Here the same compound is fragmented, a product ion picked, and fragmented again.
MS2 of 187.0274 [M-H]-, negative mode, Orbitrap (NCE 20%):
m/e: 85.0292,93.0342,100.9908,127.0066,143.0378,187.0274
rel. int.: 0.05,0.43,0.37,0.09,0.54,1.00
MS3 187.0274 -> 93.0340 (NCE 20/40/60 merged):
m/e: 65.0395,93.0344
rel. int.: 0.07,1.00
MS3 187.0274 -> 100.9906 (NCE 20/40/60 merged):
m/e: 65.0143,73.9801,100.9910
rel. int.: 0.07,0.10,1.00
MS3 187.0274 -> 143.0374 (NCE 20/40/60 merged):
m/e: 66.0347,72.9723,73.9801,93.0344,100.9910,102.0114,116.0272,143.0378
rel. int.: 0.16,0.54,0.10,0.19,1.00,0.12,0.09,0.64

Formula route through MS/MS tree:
C7H8ClN2O2- -(C4H6O2)-> C3H2ClN2-
C7H8ClN2O2- -(CO2)-> C6H8ClN2-
1. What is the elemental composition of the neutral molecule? C7H9ClN2O2
2. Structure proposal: CC(C)(C(=O)O)n1cc(Cl)cn1
